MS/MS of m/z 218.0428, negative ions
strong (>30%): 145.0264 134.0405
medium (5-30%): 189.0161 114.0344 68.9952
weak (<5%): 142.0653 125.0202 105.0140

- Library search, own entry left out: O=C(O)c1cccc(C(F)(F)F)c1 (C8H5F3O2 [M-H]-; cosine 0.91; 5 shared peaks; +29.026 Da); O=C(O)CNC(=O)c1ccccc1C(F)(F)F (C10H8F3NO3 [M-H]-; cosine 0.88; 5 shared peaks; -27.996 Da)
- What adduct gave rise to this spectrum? [M-H]-
- Composition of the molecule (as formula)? C9H8F3NO2
- Deduced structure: O=C(O)CNc1ccccc1C(F)(F)F
- MS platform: Orbitrap ID-X
- Which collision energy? NCE 60%
